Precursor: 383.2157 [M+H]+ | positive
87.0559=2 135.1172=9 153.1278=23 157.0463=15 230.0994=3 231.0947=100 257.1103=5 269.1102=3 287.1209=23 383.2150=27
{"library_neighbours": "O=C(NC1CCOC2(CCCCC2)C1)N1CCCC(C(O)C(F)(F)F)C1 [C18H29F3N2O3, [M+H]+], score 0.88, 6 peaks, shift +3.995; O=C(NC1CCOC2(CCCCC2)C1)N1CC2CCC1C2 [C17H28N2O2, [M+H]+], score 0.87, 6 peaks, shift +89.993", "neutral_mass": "382.2068", "formula": "C20H28F2N2O3", "precursor_ion": "C20H29F2N2O3+", "fragments": "287.1209 C13H17F2N2O3+; 269.1102 C13H15F2N2O2+; 257.1103 C12H15F2N2O2+; 231.0947 C10H13F2N2O2+; 157.0463 C8H7F2O+; 153.1278 C10H17O+; 135.1172 C10H15+", "groups": "urea; benzene ring", "smiles": "CN(Cc1ccc(OC(F)F)cc1)C(=O)NC1CCOC2(CCCCC2)C1", "instrument": "Bruker timsTOF Pro 2", "collision_energy": "20 eV"}
